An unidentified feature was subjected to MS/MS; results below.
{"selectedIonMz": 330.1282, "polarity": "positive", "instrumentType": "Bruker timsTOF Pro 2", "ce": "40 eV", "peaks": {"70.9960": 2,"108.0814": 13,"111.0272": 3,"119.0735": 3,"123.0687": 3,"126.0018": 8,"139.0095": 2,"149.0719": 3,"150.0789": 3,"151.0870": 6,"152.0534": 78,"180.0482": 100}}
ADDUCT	[M+H]+
FORMULA	C17H19N3O2S
SMILES	c1(CC2CC2)nc(C)c(C(=O)N2CCOc3ncc(C)cc32)s1
